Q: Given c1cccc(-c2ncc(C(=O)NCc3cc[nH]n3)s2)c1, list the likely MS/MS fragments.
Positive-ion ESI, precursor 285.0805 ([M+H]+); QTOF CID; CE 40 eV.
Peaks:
major at m/z 160.022 [C9H6NS+].
moderate at m/z 162.038 [C9H8NS+]; 188.017 [C10H6NOS+].
minor at m/z 81.045 [C4H5N2+]; 116.050; 133.011; 205.043 [C10H9N2OS+].
CCS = 168.1
